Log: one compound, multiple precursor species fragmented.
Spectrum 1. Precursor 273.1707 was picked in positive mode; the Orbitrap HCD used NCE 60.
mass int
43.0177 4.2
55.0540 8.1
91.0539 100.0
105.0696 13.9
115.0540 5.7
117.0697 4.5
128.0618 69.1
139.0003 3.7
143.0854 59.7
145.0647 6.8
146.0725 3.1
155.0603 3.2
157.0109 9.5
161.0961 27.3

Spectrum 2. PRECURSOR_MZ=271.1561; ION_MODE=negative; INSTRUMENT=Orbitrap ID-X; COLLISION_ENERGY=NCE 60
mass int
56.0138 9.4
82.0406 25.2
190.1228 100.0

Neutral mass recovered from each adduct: 272.1634 from 273.1707 as [M+H]+; 272.1634 from 271.1561 as [M-H]-.
Neutral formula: C15H20N4O
Which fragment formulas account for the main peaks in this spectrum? from the [M-H]- precursor, 190.1228 C12H16NO-; 82.0406 C3H4N3-; 56.0138 C2H2NO-
Give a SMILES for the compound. c1ccc(C(C)(C)C)c(C(=O)N(C)Cc2ncn[nH]2)c1
